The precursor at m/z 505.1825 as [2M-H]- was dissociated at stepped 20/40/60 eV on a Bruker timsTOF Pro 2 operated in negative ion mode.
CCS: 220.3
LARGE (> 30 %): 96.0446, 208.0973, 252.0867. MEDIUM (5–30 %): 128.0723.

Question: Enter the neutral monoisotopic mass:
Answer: 253.0950
Question: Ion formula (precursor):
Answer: C24H29N2O10-
Question: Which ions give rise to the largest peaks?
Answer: 252.0867 C12H14NO5-; 208.0973 C11H14NO3-; 128.0723 C6H10NO2-; 96.0446 C5H6NO-
Question: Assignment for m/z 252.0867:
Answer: C12H14NO5-
Question: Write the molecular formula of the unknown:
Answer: C12H15NO5
Question: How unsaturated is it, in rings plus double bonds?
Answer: 6
Question: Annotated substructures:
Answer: carboxylic acid; amide; furan
Question: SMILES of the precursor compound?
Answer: O=C(O)c1ccc(CNC(=O)C2CCCOC2)o1
Question: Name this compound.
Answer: 5-{[(oxan-3-yl)formamido]methyl}furan-2-carboxylic acid
